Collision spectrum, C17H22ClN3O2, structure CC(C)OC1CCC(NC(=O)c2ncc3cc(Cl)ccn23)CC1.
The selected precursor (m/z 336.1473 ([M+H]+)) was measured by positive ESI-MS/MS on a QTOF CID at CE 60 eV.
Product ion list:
m/z;rel. int.;ion
179.002;31;C8H4ClN2O+
151.006;100;C7H4ClN2+
123.996;49;
116.038;23;C7H4N2+
115.030;4;C7H3N2+
81.071;54;C6H9+
79.055;39;C6H7+
77.040;10;C6H5+
Collision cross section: 189.6
